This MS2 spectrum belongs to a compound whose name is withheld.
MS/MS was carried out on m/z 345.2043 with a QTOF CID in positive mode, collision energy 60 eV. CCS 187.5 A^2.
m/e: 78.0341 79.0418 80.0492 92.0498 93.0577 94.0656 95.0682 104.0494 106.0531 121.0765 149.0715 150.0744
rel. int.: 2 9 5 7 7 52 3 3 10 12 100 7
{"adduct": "[M+H]+", "neutral_mass": "344.1961", "precursor_ion": "C17H25N6O2+", "formula": "C17H24N6O2", "smiles": "CN(C)c1ccc(C(=O)NCC2CC(c3nncn3C)CC2O)cn1"}
